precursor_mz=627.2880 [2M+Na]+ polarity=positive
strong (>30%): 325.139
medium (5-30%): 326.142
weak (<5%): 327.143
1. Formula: C14H18N6O2
2. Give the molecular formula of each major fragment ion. 325.139 C14H18N6NaO2+
3. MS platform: Bruker timsTOF Pro 2
4. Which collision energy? 20 eV
5. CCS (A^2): 241.2
